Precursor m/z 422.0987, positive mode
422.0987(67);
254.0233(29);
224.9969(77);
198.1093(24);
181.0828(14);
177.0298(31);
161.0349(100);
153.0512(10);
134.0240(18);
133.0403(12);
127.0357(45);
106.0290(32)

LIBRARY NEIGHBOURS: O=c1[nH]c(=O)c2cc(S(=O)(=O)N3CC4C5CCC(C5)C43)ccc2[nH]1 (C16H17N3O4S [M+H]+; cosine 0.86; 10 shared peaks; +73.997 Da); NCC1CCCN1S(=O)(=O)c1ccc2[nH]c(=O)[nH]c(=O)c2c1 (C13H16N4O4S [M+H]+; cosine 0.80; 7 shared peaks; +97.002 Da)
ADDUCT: [M+H]+
FORMULA: C19H17F2N3O4S
SMILES: O=c1[nH]c(=O)c2cc(S(=O)(=O)N3CCCCC3c3ccc(F)cc3F)ccc2[nH]1
INSTRUMENT: Bruker timsTOF Pro 2
COLLISION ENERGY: stepped 20/40/60 eV
CCS: 183.6
